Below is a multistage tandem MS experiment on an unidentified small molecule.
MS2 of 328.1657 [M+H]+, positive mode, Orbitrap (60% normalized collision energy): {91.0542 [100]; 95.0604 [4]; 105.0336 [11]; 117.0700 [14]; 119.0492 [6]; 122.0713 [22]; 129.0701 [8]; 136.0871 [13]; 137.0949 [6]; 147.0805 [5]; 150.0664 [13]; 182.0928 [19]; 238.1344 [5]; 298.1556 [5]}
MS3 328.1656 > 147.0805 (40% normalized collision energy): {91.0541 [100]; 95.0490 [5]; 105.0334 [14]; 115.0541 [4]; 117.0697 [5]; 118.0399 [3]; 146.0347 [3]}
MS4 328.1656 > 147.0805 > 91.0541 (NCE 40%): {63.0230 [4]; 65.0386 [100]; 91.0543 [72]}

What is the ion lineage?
C18H22N3O3+ -(C8H11N3O2)-> C10H11O+ -(C3H4O)-> C7H7+
Formula: C18H21N3O3
Smiles: COC(=O)C1CCc2nnc(C3OCCC3c3ccccc3)n2C1
